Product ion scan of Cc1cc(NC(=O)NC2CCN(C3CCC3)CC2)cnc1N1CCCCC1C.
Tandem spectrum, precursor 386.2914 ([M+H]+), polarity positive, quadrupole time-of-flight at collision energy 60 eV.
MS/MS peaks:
Peak|m/z|RelativeIntensity|label
1|84.081|42|C5H10N+
2|110.097|60|C7H12N+
3|123.081|6|
4|127.087|14|C6H11N2O+
5|138.128|100|C9H16N+
6|139.088|8|C7H11N2O+
7|150.066|18|C7H8N3O+
8|162.067|58|C8H8N3O+
9|188.083|7|C10H10N3O+
10|204.150|14|C12H18N3+
11|206.165|14|C12H20N3+
12|232.145|62|C13H18N3O+
Collision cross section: 208.3
